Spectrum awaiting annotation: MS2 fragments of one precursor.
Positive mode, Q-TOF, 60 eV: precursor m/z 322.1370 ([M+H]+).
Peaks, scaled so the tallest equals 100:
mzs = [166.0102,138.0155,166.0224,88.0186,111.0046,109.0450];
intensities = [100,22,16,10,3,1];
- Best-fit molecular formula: C16H17F2N3O2
- What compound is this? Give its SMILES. N#Cc1cc(F)c(C(=O)N2CCCC(CC(N)=O)CC2)c(F)c1
